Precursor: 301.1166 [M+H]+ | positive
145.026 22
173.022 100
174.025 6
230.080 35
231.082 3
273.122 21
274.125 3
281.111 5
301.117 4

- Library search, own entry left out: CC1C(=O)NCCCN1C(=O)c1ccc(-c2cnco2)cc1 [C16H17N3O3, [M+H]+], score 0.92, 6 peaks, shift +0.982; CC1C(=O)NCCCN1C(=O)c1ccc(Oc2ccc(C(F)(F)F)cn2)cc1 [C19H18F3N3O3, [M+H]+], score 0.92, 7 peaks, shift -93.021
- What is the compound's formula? C14H15F3N2O2
- Annotate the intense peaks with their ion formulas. 281.111 C14H15F2N2O2+, 273.122 C13H16F3N2O+, 230.080 C11H11F3NO+, 173.022 C8H4F3O+, 145.026 C7H4F3+
- Rings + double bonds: 7
- Annotated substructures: amide, lactam, benzene ring, aryl fluoride
- SMILES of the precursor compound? CC1C(=O)NCCCN1C(=O)c1cccc(C(F)F)c1F
- Instrument: Bruker timsTOF Pro 2
- Collision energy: 20/40/60 eV combined
- Collision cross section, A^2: 163.2
